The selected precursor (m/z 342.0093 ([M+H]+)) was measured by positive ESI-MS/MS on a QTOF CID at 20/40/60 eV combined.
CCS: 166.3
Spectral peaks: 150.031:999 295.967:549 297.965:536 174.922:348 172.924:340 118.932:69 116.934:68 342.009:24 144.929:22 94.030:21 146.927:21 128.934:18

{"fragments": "295.967 C10H7BrN3O3+, 172.924 C5H2BrO2+, 150.031 C6H4N3O2+, 116.934 C3H2Br+", "formula": "C12H12BrN3O4", "rdbe": "8", "smiles": "CCOC(=O)c1cn(C)nc1NC(=O)c1occc1Br"}
